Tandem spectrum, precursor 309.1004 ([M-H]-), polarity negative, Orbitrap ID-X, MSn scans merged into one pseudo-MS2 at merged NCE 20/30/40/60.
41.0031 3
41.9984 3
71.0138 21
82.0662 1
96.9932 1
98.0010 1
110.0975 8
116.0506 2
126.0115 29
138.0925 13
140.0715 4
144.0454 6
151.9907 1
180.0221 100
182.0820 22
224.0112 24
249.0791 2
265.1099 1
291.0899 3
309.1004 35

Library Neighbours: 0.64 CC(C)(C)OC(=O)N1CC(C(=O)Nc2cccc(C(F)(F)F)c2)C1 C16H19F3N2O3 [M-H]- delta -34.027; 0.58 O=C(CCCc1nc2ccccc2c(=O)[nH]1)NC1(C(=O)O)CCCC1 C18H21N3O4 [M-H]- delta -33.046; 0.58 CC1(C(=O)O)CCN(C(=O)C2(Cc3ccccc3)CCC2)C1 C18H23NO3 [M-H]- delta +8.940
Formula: C15H19ClN2O3
Precursor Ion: C15H18ClN2O3-
Fragments: 224.0112 C10H7ClNO3-; 182.0820 C9H12NO3-; 180.0221 C9H7ClNO-; 126.0115 C6H5ClN-; 71.0138 C3H3O2-
Diagnostic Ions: 41.9984 = cyanate
Smiles: N(C1CCCC1)C(CC(=O)Nc1cccc(Cl)c1)C(=O)O
